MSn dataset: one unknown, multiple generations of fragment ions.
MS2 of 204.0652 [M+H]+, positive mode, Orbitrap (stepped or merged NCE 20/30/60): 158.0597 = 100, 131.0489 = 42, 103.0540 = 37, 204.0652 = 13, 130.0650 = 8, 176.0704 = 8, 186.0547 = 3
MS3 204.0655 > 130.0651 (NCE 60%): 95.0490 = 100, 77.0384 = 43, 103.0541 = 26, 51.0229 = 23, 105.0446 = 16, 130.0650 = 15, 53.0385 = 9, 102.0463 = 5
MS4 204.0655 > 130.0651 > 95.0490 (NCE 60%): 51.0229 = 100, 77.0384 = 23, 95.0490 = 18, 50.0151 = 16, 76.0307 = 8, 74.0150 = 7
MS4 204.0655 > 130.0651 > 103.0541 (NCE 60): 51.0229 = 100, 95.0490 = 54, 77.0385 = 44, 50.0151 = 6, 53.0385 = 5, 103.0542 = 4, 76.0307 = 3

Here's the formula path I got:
C11H10NO3+ -(C2H2O3)-> C9H8N+ -(CHN)-> C8H7+
Formula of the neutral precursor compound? C11H9NO3. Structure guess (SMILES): O=C(O)Cc1cc2ccccc2c(=O)[nH]1.
